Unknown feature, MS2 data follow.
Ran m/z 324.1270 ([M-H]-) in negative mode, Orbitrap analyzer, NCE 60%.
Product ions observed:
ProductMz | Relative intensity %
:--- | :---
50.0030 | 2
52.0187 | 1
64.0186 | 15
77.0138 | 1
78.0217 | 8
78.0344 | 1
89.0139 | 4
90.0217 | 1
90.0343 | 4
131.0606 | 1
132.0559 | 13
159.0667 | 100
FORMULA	C17H16FN5O
GROUPS	amide, benzene ring, aryl fluoride
SMILES	O=C(NCCc1ccc(F)cc1)c1ccc2nnc(C3CC3)n2n1
